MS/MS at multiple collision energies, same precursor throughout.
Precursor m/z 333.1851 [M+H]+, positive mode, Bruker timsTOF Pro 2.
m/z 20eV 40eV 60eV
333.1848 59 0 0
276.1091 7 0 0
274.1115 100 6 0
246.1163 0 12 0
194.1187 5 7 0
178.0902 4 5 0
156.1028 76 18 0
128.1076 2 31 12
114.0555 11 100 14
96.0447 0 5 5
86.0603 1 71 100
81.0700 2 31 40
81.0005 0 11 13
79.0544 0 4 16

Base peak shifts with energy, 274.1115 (C12H20NO4S+) first, then 86.0603 (C4H8NO+) at the top of the ramp.
Molecular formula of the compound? C15H28N2O4S
Best-matching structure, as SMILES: CC(C)NC(=O)CCCC(=O)NC1CCCC(S(C)(=O)=O)C1
